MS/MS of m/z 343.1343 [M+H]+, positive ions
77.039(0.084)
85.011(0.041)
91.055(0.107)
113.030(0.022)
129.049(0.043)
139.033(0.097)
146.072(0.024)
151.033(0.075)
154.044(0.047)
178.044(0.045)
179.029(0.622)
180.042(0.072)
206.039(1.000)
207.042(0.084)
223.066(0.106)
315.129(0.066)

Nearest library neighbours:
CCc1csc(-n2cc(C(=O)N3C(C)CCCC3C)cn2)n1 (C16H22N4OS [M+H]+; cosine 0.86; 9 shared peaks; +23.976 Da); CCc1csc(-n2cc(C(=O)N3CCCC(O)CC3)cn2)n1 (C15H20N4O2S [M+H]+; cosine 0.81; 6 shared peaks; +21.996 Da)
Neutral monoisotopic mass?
342.1263
Which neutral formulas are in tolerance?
C13H19FN6O2S (-1.2 ppm), C16H18N6OS (+2.2 ppm), C10H20F2N6O3S (-4.5 ppm), C13H22N6OS2 (-7.7 ppm), C13H24FO7P (+7.8 ppm); 72 CHNOPSFCl formulas within 10 ppm
What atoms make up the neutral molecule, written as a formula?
C16H18N6OS
What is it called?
N-{2-[3-(but-3-yn-1-yl)-3H-diazirin-3-yl]ethyl}-1-(4-ethyl-1,3-thiazol-2-yl)-1H-pyrazole-4-carboxamide
Report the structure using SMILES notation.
C#CCCC1(CCNC(=O)c2cnn(-c3nc(CC)cs3)c2)N=N1
Instrument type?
Bruker timsTOF Pro 2
Energy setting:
20/40/60 eV combined
CCS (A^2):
187.9
